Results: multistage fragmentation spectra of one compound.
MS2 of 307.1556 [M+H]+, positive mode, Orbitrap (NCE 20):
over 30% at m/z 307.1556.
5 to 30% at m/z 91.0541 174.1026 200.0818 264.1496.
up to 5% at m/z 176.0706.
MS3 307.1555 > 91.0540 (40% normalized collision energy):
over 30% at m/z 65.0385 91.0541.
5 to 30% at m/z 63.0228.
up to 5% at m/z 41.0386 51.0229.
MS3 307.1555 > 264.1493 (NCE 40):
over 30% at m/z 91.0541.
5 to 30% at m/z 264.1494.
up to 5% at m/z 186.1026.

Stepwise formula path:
C18H19N4O+ -(C11H12N4O)-> C7H7+
C18H19N4O+ -(CHNO)-> C17H18N3+
FORMULA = C18H18N4O
SMILES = CCc1c(C(=O)NCc2ccccc2)cnn1-c1ccccn1
